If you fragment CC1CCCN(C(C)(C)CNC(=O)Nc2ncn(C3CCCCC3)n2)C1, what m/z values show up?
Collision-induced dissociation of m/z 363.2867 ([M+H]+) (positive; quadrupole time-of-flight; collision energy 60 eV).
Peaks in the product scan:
72.0810:22[C4H10N+] 83.0857:6[C6H11+] 85.0513:73[C2H5N4+] 97.0513:2[C3H5N4+] 100.1124:32[C6H14N+] 111.0306:100[C3H3N4O+] 139.0983:12[C6H11N4+] 154.1596:2[C10H20N+] 182.1037:6[C7H12N5O+] 193.1091:2[C9H13N4O+]
Ion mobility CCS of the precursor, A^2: 199.5
